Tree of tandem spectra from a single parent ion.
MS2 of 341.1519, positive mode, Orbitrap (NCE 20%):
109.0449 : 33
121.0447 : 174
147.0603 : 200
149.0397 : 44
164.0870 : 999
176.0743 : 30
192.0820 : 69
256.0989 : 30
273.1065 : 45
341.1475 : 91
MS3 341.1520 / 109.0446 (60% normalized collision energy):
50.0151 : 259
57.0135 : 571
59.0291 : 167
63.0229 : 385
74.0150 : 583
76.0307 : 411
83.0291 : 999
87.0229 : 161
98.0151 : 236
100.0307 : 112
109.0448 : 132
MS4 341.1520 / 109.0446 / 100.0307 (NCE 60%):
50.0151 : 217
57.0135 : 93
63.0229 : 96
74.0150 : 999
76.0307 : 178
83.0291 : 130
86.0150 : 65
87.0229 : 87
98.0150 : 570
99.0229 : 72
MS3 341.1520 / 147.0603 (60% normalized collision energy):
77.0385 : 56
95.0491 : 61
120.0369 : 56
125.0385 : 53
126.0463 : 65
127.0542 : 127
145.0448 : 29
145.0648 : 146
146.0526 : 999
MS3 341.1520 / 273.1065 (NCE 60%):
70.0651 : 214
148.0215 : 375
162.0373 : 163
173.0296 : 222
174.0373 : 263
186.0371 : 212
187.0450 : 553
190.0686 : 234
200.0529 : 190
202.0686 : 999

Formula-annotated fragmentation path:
C17H18FN6O+, minus C10H12N6O gives C7H6F+
{"adduct": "[M+H]+", "formula": "C17H17FN6O", "smiles": "Cn1cc(-c2cn(C(C(=O)NC3CC3)c3ccc(F)cc3)nn2)cn1"}
